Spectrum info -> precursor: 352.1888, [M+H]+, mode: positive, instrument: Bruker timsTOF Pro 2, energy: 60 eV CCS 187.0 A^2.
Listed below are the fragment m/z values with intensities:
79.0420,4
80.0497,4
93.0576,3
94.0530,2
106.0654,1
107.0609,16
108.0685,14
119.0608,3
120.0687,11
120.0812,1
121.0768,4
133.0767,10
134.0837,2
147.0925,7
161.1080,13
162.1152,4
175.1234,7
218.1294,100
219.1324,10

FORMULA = C18H21N7O
SMILES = Cc1ccnc2nc(C(=O)NCC3CCN(c4ccncc4)CC3)nn12
NAME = 7-methyl-N-{[1-(pyridin-4-yl)piperidin-4-yl]methyl}-[1,2,4]triazolo[1,5-a]pyrimidine-2-carboxamide
